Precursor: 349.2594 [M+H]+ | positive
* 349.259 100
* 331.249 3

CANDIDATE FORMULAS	C19H32N4O2 (-1.2 ppm), C18H36O6 (+2.7 ppm), C12H29FN10O (+3.3 ppm); 7 CHNOPSFCl formulas within 5 ppm
FORMULA	C19H32N4O2
SMILES	Cc1cc(N2CCC(C)(O)CC2)nc(C(C)N2CCC(C)(O)CC2)n1
INSTRUMENT	Orbitrap ID-X
COLLISION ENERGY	20% (normalized)
